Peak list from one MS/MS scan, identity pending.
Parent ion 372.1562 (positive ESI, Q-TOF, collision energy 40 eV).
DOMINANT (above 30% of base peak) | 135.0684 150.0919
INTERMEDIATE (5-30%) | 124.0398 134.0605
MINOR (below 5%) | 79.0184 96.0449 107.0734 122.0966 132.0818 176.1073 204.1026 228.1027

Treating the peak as [M+H]+ leaves a neutral of 372.1562 - 1.0073 = 371.1489 Da.
At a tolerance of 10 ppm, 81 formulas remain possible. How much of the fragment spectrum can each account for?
C19H21N3O5 +2.2 ppm, 99%
C17H18FN7O2 -4.5 ppm, 99%
C13H22N7O4P +4.9 ppm, 100%
Rather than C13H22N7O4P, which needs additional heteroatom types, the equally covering C19H21N3O5 is selected (+2.2 ppm, RDBE 11).
Candidate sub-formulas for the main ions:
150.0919 C9H12NO+, loss of C10H10N2O4
135.0684 C8H9NO+, loss of C11H13N2O4
134.0605 C8H8NO+, loss of C11H14N2O4
124.0398 C6H6NO2+, loss of C13H16N2O3
96.0449 C5H6NO+, loss of C14H16N2O4
Identified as N-[(5-carbamoylfuran-2-yl)methyl]-1-(2-methoxy-5-methylphenyl)-5-oxopyrrolidine-3-carboxamide (C19H21N3O5); SMILES: COc1ccc(C)cc1N1CC(C(=O)NCc2ccc(C(N)=O)o2)CC1=O
